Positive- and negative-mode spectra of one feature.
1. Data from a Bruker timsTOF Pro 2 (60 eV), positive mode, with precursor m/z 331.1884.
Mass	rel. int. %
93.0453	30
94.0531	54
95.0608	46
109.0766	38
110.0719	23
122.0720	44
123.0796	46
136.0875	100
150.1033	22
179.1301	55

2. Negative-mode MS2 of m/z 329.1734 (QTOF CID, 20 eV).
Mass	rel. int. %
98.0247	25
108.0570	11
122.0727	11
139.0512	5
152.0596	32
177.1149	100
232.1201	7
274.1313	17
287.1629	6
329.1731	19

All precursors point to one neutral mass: 330.1811 from 331.1884 as [M+H]+; 330.1807 from 329.1734 as [M-H]-.
formula: C16H22N6O2
fragments: from the [M+H]+ precursor, 179.1301 C9H15N4+, 136.0875 C7H10N3+, 122.0720 C6H8N3+, 95.0608 C5H7N2+, 94.0531 C5H6N2+
smiles: CCc1noc(C)c1NC(=O)N1CCN(c2ccnc(C)n2)CC1
name: N-(3-ethyl-5-methyl-1,2-oxazol-4-yl)-4-(2-methylpyrimidin-4-yl)piperazine-1-carboxamide
